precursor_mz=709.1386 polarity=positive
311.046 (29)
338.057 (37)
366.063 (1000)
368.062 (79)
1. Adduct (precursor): [2M+Na]+
2. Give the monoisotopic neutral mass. 343.0739
3. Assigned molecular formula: C15H13N5O3S
4. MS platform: Bruker timsTOF Pro 2
5. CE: 40 eV
6. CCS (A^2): 276.8
